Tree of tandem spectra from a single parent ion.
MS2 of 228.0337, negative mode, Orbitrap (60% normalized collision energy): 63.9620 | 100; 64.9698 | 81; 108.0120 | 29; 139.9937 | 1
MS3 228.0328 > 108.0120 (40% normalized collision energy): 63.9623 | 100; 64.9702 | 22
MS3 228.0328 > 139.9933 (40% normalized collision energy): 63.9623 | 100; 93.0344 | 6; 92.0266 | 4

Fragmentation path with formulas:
C9H10NO4S- -(C7H4O2)-> C2H6NO2S-
C9H10NO4S- -(C3H6NO2)-> C6H4O2S-
Question: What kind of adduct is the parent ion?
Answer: [M-H]-
Question: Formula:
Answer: C9H11NO4S
Question: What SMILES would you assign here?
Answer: CN(C)S(=O)(=O)c1cccc(C(=O)O)c1
